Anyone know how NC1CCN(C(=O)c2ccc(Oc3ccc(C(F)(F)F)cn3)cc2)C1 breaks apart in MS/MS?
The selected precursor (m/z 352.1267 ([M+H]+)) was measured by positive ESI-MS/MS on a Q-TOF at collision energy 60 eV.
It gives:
m (5-30%): 141.058	146.022 [C6H3F3N+]	169.053	190.047	210.053 [C11H7F3N+]	218.042	266.043 [C13H7F3NO2+]
s (above 30% of base peak): 238.048 [C12H7F3NO+]
